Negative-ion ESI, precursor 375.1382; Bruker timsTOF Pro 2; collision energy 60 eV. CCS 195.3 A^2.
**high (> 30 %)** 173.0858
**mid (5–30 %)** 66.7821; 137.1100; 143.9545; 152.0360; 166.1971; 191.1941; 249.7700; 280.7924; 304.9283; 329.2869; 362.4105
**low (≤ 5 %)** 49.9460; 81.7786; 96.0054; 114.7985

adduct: [M-H]-
neutral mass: 376.1457
formula: C19H24N2O4S
smiles: O=C(Nc1ccc(S(=O)(=O)N2CC3CC4CC3C2C4O)cc1)C1CCC1
name: N-[4-({2-hydroxy-4-azatricyclo[4.2.1.0,3,7]nonan-4-yl}sulfonyl)phenyl]cyclobutanecarboxamide
